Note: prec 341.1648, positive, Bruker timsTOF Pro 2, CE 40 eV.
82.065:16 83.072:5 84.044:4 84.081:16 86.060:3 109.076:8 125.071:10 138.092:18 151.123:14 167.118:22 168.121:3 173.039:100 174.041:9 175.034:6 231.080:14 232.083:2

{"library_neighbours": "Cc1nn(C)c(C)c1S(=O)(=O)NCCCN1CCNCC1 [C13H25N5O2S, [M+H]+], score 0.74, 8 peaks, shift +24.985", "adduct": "[M+H]+", "neutral_mass": "340.1569", "candidate_formulas": "C15H24N4O3S (+1.8 ppm), C11H24N4O8 (-5.6 ppm), C17H25ClN2O3 (+6.3 ppm); 46 CHNOPSFCl formulas within 10 ppm", "formula": "C15H24N4O3S", "fragments": "167.118 C9H15N2O+, 138.092 C8H12NO+, 82.065 C5H8N+", "rdbe": "6", "name": "1-{1-[(1,3,5-trimethyl-1H-pyrazol-4-yl)sulfonyl]piperidin-3-yl}pyrrolidin-2-one", "smiles": "Cc1nn(C)c(C)c1S(=O)(=O)N1CCCC(N2CCCC2=O)C1"}
